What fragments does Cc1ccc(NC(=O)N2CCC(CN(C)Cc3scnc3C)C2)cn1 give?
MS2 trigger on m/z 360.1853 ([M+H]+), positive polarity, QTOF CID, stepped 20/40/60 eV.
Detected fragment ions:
85.011 39
112.022 411 C5H6NS+
115.124 38 C6H15N2+
119.025 23 C6H3N2O+
125.108 47 C7H13N2+
135.056 999 C7H7N2O+
226.138 783 C11H20N3S+
Collision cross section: 182.7
